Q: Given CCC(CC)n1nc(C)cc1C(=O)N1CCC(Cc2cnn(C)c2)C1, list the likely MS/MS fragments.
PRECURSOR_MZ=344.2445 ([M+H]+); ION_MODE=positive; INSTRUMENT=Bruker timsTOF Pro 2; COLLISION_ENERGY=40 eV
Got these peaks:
95.0610	67	C5H7N2+
109.0404	999	C5H5N2O+
137.1078	25	C8H13N2+
149.1083	84	C9H13N2+
166.1346	584	C9H16N3+
274.1671	117	C14H20N5O+
